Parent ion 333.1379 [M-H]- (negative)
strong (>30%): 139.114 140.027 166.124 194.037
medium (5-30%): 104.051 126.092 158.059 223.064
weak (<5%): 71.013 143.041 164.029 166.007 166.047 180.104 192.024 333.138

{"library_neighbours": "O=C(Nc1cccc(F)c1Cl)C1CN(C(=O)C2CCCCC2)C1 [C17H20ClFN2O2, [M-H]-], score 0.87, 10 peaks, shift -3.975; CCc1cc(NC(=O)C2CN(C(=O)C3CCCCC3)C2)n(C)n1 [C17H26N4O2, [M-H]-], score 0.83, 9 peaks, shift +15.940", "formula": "C18H23ClN2O2", "smiles": "Cc1ccc(Cl)c(NC(=O)C2CN(C(=O)C3CCCCC3)C2)c1", "instrument": "Bruker timsTOF Pro 2", "collision_energy": "40 eV", "ccs": "190.3"}
